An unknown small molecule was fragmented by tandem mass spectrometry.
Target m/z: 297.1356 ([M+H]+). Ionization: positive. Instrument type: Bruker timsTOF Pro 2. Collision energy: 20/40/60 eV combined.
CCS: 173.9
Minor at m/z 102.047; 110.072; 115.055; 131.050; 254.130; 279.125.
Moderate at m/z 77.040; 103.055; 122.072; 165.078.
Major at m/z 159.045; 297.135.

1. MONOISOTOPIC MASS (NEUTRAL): 296.1273
2. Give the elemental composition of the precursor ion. C16H17N4O2+
3. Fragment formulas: 165.078 C7H9N4O+, 159.045 C10H7O2+, 122.072 C6H8N3+, 103.055 C8H7+, 77.040 C6H5+
4. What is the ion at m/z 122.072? C6H8N3+
5. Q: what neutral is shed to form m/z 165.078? C9H8O
6. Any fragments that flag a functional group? 77.040 = phenyl
7. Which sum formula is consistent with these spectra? C16H16N4O2
8. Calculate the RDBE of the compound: 11
9. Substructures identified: amide; benzene ring; furan
10. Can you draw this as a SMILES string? Cc1c(C(=O)NCc2nncn2C2CC2)oc2ccccc12
11. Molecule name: N-[(4-cyclopropyl-4H-1,2,4-triazol-3-yl)methyl]-3-methyl-1-benzofuran-2-carboxamide
